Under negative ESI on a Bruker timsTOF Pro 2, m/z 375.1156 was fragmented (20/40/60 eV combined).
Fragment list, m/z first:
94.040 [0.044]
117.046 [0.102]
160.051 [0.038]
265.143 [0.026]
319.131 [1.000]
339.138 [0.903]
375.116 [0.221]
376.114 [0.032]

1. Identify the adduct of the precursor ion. [M+Cl]-
2. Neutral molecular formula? C17H17FN6O
3. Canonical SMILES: C(NC(=O)c1ccc2nccn2c1)C1CC(F)CN1c1cccnn1
